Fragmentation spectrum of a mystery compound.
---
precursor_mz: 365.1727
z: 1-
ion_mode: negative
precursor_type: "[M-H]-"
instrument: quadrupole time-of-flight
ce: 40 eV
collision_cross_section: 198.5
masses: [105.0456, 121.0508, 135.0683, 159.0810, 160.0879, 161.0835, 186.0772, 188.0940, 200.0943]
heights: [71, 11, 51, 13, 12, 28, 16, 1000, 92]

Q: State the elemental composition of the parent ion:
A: C19H21N6O2-
Q: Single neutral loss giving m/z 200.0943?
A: C9H11NO2
Q: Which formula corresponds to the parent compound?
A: C19H22N6O2
Q: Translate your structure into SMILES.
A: CCOc1cccc(C(=O)N2Cc3c[nH]nc3C(c3nnc(CC)[nH]3)C2)c1
